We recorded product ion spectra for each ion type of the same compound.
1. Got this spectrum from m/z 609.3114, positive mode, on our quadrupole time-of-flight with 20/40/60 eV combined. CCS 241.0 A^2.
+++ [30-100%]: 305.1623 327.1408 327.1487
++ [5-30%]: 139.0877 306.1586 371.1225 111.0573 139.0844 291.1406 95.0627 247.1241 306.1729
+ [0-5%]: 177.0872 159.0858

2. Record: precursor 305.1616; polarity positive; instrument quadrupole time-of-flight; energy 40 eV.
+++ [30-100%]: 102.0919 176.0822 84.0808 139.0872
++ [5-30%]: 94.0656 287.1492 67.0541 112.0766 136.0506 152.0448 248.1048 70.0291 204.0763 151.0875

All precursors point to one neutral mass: 304.1521 from 609.3114 as [2M+H]+; 304.1543 from 305.1616 as [M+H]+.
{"formula": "C15H20N4O3", "fragments": "from the [M+H]+ precursor, 176.0822 C9H10N3O+, 139.0872 C7H11N2O+, 102.0919 C5H12NO+, 94.0656 C6H8N+, 84.0808 C5H10N+", "smiles": "o1nc(CC(=O)N2CCOC(C)C2)nc1C1(C#N)CCCC1"}
